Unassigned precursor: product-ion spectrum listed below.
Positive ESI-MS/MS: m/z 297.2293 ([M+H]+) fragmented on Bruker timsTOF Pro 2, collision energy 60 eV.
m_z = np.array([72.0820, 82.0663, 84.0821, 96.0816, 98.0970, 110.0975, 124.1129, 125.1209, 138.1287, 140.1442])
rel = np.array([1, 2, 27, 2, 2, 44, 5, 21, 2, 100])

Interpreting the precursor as [M+H]+ gives M = 297.2293 - 1.0073, i.e. 296.2220 Da.
At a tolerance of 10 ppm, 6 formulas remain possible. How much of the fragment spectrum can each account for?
C8H28N10S +0.4 ppm, 11%
C15H28N4O2 +2.7 ppm, 86%
C10H29ClN8 +5.6 ppm, 0%
C8H25FN10O +7.9 ppm, 11%
C10H26F2N8 -9.5 ppm, 60%
best_formula=C15H28N4O2 ppm_error=+2.7 rdbe=4
With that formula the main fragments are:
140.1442 C9H18N+, loss of C6H11N3O2
125.1209 C8H15N+, loss of C7H14N3O2
124.1129 C8H14N+, loss of C7H15N3O2
110.0975 C7H12N+, loss of C8H17N3O2
84.0821 C5H10N+, loss of C10H19N3O2; tetrahydropyridinium (piperidine type)
These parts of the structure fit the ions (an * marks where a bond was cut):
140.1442 *C(C(C)C)N1CCCCC1
84.0821 *N1CCCCC1
Result: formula C15H28N4O2, SMILES CNC(=O)NC1CN(C(=O)C(C(C)C)N2CCCCC2)C1
